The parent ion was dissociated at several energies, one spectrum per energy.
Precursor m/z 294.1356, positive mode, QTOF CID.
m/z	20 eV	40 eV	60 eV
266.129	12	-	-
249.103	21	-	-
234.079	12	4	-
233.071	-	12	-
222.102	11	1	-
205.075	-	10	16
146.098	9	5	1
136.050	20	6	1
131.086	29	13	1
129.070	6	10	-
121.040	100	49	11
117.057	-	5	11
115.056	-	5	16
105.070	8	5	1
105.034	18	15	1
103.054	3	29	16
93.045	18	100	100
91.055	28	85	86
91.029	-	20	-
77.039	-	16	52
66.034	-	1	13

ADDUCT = [M+H]+
FORMULA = C16H15N5O
SMILES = O=C(NCC1(c2ccccc2)CC1)c1cccn2nnnc12
